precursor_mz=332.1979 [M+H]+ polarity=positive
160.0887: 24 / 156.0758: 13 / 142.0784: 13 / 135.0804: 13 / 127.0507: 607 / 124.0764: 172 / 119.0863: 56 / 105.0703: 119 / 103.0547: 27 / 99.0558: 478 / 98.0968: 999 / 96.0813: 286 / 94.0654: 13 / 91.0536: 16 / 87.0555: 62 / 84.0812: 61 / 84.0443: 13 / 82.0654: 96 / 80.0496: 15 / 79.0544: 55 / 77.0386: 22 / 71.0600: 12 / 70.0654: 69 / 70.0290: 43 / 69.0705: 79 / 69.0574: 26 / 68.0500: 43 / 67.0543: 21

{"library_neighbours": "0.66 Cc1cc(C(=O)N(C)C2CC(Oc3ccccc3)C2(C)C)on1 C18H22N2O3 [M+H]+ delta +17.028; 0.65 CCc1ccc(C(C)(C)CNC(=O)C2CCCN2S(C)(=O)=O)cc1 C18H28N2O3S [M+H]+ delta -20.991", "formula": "C18H25N3O3", "diagnostic_ions": "84.0812 = tetrahydropyridinium (piperidine type)", "smiles": "O=C(CN1CCC(Oc2c(C)cccc2C)CC1)N1CCNC1=O", "instrument": "Bruker timsTOF Pro 2", "collision_energy": "60 eV", "ccs": "184.4"}
